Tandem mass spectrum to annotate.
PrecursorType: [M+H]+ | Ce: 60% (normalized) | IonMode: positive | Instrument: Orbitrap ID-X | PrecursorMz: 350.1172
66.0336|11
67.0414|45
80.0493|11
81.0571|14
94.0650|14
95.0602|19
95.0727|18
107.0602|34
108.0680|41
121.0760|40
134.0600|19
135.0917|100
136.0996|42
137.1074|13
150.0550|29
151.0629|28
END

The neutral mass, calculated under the [M+H]+ assumption, is 350.1172 - 1.0073 = 349.1099 Da.
Accurate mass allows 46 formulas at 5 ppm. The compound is C16H19N3O4S (+0.8 ppm, 9 rings plus double bonds).
Fragment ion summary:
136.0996 C8H12N2+, loss of C8H8NO4S
135.0917 C8H11N2+, loss of C8H9NO4S
121.0760 C7H9N2+, loss of C9H11NO4S
108.0680 C6H8N2+, loss of C10H12NO4S
107.0602 C6H7N2+, loss of C10H13NO4S
The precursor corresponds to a C16H19N3O4S species with structure CN(c1ccc(C(=O)O)cc1)S(=O)(=O)c1c2c(nn1C)CCCC2.
